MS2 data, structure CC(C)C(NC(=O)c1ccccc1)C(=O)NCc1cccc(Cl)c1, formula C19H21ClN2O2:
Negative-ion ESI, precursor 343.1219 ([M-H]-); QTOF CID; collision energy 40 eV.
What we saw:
160.040	100
120.046	73
116.051	73
222.020	67
195.032	53
77.040	42
174.091	31
281.048	29
CCS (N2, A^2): 185.0
